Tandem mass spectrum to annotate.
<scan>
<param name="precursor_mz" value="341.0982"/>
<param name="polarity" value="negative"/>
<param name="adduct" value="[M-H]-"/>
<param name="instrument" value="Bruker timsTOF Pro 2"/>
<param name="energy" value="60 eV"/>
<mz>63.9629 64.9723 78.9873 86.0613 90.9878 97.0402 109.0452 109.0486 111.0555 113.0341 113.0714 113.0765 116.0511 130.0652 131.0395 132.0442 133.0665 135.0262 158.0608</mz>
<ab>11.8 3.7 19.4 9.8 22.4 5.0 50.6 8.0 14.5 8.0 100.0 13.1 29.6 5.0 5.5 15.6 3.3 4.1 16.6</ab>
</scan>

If [M-H]- is correct, the neutral compound is 341.0982 + 1.0073 = 342.1055 Da.
The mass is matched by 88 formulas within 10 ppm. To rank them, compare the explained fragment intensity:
C15H19FN2O4S +1.5 ppm, 100%
C9H20FN6O3PS +4.5 ppm, 100%
C14H17F2N4O2P -0.7 ppm, 96%
C11H18F3N4O3P -4.0 ppm, 91%
C16H15FN6S -2.4 ppm, 89%
Parsimony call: C15H19FN2O4S (+1.5 ppm, RDBE 7) beats C9H20FN6O3PS, which covers the fragments equally but needs more heteroatom kinds.
Diagnostic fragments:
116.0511 C8H6N-, loss of C7H12FNO4S
113.0714 C5H9N2O-, loss of C10H9FO3S
109.0452 C7H6F-, loss of C8H12N2O4S
90.9878 C2H3O2S-, loss of C13H15FN2O2
78.9873 CH3O2S-, loss of C14H15FN2O2
Cleavage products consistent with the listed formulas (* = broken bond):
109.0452 *Cc1ccccc1F
Identified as N-[1-(1,1-dioxo-1lambda6-thiomorpholin-4-yl)-1-oxopropan-2-yl]-2-(2-fluorophenyl)acetamide (C15H19FN2O4S); SMILES: CC(NC(=O)Cc1ccccc1F)C(=O)N1CCS(=O)(=O)CC1
